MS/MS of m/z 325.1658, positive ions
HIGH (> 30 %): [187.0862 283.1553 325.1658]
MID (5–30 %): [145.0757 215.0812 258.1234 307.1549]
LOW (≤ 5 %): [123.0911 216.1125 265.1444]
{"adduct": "[M+H]+", "formula": "C18H20N4O2", "fragments": "283.1553 C16H19N4O+, 215.0812 C12H11N2O2+, 187.0862 C11H11N2O+", "neutral_losses": "C2H2O (ketene) to 283.1553", "smiles": "CC(=O)Nc1cccc2c1ccn2CC(=O)NCCn1cccc1", "instrument": "Orbitrap ID-X", "collision_energy": "NCE 20"}
